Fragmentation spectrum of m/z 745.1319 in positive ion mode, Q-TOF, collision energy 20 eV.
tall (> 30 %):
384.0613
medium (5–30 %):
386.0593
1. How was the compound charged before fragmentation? [2M+Na]+
2. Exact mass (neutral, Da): 361.0708
3. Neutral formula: C14H14F3N3O3S
